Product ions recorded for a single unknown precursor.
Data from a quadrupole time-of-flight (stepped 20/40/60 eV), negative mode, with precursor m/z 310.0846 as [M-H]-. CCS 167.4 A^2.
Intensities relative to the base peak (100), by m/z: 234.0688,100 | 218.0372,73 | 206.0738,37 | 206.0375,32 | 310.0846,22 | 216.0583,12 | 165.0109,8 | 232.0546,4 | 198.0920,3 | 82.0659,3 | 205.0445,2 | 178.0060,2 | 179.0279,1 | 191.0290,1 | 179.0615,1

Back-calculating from [M-H]-, 310.0846 + 1.0073 yields a neutral mass of 311.0919 Da.
formula_candidates=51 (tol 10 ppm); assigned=C15H18ClNO4; error=-1.8 ppm; rdbe=7
Interpretation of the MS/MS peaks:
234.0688 C13H13ClNO-, loss of C2H4O3
218.0372 C12H9ClNO-, loss of C3H8O3
216.0583 C13H11ClN-, loss of C2H6O4
206.0738 C12H13ClN-, loss of C3H4O4
206.0375 C11H9ClNO-, loss of C4H8O3
Give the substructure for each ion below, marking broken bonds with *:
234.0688 *CC1(*)CCCN1C(=O)c1cc(Cl)ccc1C
218.0372 *C1(*)CCCN1C(=O)c1cc(Cl)ccc1C
206.0375 *CCCN(*)C(=O)c1cc(Cl)ccc1C
ID: c1cc(C)c(C(=O)N2CCCC2(COC)C(=O)O)cc1Cl  FORMULA: C15H18ClNO4
